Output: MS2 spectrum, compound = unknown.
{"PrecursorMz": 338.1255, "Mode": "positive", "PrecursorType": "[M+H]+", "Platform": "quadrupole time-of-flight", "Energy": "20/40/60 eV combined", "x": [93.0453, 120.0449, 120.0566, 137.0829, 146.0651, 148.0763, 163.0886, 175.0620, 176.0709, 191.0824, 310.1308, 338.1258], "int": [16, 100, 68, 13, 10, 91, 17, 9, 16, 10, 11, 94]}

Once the [M+H]+ adduct is accounted for, M = 338.1255 - 1.0073 = 337.1182 Da.
How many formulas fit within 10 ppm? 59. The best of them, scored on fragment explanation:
C14H16FN5O4 -1.2 ppm, 97%
C17H15N5O3 +2.2 ppm, 97%
C12H16ClN9O +4.7 ppm, 97%
Tie-break: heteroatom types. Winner C17H15N5O3 (+2.2 ppm, RDBE 13); runner-up C14H16FN5O4 needs more element kinds.
How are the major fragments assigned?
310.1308 C16H16N5O2+, loss of carbon monoxide (CO)
176.0709 C10H10NO2+, loss of C7H6N4O
148.0763 C9H10NO+, loss of C8H6N4O2
120.0449 C7H6NO+, loss of C10H10N4O2
93.0453 C5H5N2+, loss of C12H11N3O3
Best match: Cc1ccnc(-c2noc(CN3C(=O)C(C)Oc4ccccc43)n2)n1 [C17H15N5O3]
